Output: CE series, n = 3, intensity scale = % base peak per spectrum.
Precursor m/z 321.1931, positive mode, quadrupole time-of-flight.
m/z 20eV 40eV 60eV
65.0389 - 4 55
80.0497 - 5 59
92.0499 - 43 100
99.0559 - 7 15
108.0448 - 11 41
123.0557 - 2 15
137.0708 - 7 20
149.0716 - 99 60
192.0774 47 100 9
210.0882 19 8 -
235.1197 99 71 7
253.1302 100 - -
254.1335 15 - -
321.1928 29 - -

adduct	[M+H]+
fragments	253.1302 C11H17N4O3+; 235.1197 C11H15N4O2+; 192.0774 C9H10N3O2+; 149.0716 C8H9N2O+; 137.0708 C7H9N2O+; 123.0557 C6H7N2O+; 108.0448 C6H6NO+; 99.0559 C4H7N2O+
formula	C16H24N4O3
smiles	Cn1cnc2c(c1=O)CCN(C(=O)NCCOC1CCCC1)C2
